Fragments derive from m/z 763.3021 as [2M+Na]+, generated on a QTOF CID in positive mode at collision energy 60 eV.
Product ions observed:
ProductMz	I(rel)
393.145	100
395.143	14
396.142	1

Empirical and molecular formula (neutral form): C20H23ClN4O. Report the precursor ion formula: C40H46Cl2N8NaO2+.
